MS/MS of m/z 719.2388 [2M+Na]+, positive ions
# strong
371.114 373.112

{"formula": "C18H21ClN2O3", "instrument": "Bruker timsTOF Pro 2", "collision_energy": "20 eV", "ccs": "260.4"}
